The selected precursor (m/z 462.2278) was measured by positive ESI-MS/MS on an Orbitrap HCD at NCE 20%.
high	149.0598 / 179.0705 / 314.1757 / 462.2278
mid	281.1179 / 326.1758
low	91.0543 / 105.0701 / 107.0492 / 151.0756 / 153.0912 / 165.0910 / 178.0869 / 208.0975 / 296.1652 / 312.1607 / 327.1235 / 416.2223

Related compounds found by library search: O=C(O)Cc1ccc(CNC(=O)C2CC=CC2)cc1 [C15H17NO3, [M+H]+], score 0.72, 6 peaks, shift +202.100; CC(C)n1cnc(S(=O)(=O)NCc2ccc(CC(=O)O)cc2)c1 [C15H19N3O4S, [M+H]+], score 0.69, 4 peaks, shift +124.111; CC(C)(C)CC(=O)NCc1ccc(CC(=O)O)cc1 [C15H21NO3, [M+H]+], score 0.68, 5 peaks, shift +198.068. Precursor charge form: [M+H]+. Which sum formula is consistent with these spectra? C28H31NO5. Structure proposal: COc1cc(C(=O)N(CCCc2ccccc2)Cc2ccc(CC(=O)O)cc2)cc(OC)c1C.
